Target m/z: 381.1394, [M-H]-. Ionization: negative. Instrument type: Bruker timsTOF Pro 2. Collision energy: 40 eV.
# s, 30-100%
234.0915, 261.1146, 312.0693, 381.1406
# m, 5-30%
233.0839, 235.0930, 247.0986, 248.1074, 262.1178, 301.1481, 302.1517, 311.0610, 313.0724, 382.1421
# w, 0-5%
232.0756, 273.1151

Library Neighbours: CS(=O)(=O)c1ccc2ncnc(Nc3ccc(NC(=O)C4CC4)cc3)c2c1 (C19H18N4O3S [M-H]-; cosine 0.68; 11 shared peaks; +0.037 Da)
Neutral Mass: 382.1463
Candidate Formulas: C20H22N4O2S (+0.9 ppm), C10H26ClF2N6O3P (+1.6 ppm), C19H27Cl2F3 (+6.5 ppm); 112 CHNOPSFCl formulas within 10 ppm
Formula: C20H22N4O2S
Fragments: 312.0693 C15H12N4O2S-; 311.0610 C15H11N4O2S-; 302.1517 C19H18N4-; 261.1146 C16H13N4-; 233.0839 C14H9N4-
Smiles: CS(=O)(=O)c1ccc2ncnc(Nc3cccc(NC4CCCC4)c3)c2c1
Name: N1-cyclopentyl-N3-(6-methanesulfonylquinazolin-4-yl)benzene-1,3-diamine
